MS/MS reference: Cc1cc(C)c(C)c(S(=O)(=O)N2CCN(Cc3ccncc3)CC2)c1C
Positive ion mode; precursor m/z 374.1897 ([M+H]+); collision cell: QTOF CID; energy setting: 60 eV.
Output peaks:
79.042:20[C5H5N+] 80.050:70[C5H6N+] 83.061:6[C4H7N2+] 91.055:12 92.050:37[C6H6N+] 93.058:100[C6H7N+] 97.077:12[C5H9N2+] 105.070:27 106.066:29[C7H8N+] 107.062:46[C6H7N2+] 117.070:9[C9H9+] 118.077:6[C9H10+] 119.061:19[C7H7N2+] 120.068:21[C7H8N2+] 121.077:30[C7H9N2+] 133.077:8[C8H9N2+] 133.102:40[C10H13+] 135.092:66[C8H11N2+] 176.119:6[C10H14N3+] 177.126:7
Collision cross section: 196.9
